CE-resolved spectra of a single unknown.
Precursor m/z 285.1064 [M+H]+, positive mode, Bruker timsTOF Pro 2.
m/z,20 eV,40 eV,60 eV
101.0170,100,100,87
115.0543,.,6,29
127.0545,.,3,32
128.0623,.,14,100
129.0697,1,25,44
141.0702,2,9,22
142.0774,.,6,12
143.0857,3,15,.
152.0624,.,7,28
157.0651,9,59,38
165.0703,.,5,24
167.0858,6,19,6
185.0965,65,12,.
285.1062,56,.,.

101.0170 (C3H5N2S+) is most intense at low collision energy but is overtaken by 128.0623 (C10H8+) at high collision energy.
FRAGMENTS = 185.0965 C13H13O+, 167.0858 C13H11+, 165.0703 C13H9+, 157.0651 C11H9O+, 152.0624 C12H8+, 143.0857 C11H11+, 142.0774 C11H10+, 141.0702 C11H9+
FORMULA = C16H16N2OS
SMILES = O=C(Nc1nccs1)C1CC12CCCc1ccccc12
NAME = N-(1,3-thiazol-2-yl)-3',4'-dihydro-2'H-spiro[cyclopropane-1,1'-naphthalene]-3-carboxamide
